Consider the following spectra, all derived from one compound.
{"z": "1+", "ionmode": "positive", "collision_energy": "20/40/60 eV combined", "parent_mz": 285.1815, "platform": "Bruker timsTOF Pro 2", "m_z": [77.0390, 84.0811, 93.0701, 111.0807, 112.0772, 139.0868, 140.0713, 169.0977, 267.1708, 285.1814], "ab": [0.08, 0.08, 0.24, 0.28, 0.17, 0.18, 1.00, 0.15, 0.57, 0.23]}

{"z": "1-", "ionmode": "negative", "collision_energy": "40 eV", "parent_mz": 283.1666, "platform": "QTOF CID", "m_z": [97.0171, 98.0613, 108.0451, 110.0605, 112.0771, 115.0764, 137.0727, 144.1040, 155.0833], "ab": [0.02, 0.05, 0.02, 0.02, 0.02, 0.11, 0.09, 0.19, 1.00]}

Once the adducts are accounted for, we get 284.1742 from 285.1815 as [M+H]+; 284.1739 from 283.1666 as [M-H]-.
1. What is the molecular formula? C14H24N2O4
2. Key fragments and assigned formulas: from the [M+H]+ precursor, 267.1708 C14H23N2O3+; 140.0713 C7H10NO2+; 139.0868 C7H11N2O+; 111.0807 C7H11O+; 93.0701 C7H9+
3. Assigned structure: CC(C)CC(CNC(=O)C1CCN(C)C(=O)C1)C(=O)O
